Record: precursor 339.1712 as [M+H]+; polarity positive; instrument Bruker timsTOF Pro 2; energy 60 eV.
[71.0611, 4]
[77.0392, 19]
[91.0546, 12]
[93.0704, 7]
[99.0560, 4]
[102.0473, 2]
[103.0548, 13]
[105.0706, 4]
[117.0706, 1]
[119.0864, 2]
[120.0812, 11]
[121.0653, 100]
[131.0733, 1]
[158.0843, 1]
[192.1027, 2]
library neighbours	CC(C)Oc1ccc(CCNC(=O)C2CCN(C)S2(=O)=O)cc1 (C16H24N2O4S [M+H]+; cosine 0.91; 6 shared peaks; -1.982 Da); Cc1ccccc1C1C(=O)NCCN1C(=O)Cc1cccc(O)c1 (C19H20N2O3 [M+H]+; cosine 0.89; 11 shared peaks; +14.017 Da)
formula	C20H22N2O3
fragments	121.0653 C8H9O+; 103.0548 C8H7+; 77.0392 C6H5+
diagnostic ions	91.0546 = benzyl/tropylium; 77.0392 = phenyl
smiles	Cc1cccc(C2C(=O)NCCN2C(=O)Cc2ccc(C)c(O)c2)c1
